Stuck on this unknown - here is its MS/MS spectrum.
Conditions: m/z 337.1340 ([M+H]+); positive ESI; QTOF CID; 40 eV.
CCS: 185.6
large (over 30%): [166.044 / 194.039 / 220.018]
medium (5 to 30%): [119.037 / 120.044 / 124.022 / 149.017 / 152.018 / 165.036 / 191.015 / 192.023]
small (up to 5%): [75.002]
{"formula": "C15H20N4O3S", "smiles": "CC(C)(C)C(CO)NC(=O)Nc1nnc(C=Cc2ccco2)s1"}
